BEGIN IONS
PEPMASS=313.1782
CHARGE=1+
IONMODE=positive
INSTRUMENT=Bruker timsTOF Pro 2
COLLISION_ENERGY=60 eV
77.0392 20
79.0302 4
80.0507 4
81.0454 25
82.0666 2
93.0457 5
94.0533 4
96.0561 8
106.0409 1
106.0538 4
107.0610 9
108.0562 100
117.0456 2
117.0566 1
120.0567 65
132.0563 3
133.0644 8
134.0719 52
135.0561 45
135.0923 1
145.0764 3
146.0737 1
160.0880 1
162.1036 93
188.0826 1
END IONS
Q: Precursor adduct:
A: [M+H]+
Q: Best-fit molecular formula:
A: C16H20N6O
Q: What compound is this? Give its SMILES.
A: O=C(NCC1CCCN1c1cccnn1)c1cc(C2CC2)[nH]n1
Q: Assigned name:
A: 5-cyclopropyl-N-{[1-(pyridazin-3-yl)pyrrolidin-2-yl]methyl}-1H-pyrazole-3-carboxamide
